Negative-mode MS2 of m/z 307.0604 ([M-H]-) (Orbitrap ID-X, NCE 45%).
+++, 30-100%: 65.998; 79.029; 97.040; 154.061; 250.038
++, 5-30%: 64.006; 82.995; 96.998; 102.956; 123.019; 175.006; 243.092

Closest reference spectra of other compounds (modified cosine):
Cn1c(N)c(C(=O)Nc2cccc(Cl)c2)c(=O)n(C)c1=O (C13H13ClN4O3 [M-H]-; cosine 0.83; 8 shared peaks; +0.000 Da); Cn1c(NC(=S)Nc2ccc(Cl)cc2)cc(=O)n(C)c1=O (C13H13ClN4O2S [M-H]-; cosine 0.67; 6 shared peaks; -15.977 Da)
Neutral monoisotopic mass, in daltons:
308.0676
Which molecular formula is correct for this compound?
C13H13ClN4O3
Index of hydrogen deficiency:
9
Identify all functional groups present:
urea, benzene ring, pyrimidine, aryl chloride
Canonical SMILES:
N(C(=O)Nc1cccc(Cl)c1)c1cc(=O)n(C)c(=O)n1C
